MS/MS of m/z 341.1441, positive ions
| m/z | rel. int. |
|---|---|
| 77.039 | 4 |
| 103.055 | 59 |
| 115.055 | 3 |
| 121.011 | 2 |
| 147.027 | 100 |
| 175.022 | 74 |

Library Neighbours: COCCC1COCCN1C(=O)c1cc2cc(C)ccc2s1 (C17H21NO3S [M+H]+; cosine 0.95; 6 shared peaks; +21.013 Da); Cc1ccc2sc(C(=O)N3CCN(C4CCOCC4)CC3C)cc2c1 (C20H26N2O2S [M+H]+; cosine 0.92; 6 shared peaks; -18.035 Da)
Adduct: [M+H]+
Neutral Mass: 340.1358
Formula: C18H20N4OS
Diagnostic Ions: 77.039 = phenyl
Smiles: Cc1ccc2sc(C(=O)N3CCCC(Cn4cncn4)C3)cc2c1
Name: 1-(5-methyl-1-benzothiophene-2-carbonyl)-3-[(1H-1,2,4-triazol-1-yl)methyl]piperidine
Instrument: Bruker timsTOF Pro 2
Collision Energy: 60 eV
Ccs: 185.6
